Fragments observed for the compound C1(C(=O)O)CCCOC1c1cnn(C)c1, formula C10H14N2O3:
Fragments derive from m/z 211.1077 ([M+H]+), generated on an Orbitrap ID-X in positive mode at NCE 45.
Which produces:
211.1073 : 5 (C10H15N2O3+), 121.0757 : 4 (C7H9N2+), 111.0549 : 4 (C5H7N2O+), 101.0593 : 13 (C5H9O2+), 95.0600 : 11 (C5H7N2+), 83.0599 : 38 (C4H7N2+), 83.0487 : 30 (C5H7O+), 73.0280 : 5 (C3H5O2+), 59.0488 : 10 (C3H7O+), 55.0539 : 100 (C4H7+), 55.0176 : 8 (C3H3O+), 43.0177 : 7 (C2H3O+)
